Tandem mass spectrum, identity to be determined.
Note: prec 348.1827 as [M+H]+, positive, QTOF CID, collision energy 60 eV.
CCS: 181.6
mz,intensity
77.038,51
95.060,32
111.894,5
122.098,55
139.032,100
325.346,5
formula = C20H21N5O
groups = tertiary amine; benzene ring; pyrrolidine; pyrimidine
smiles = c1ccc(-c2noc(C34CCCC3CN(Cc3ncccn3)C4)n2)cc1
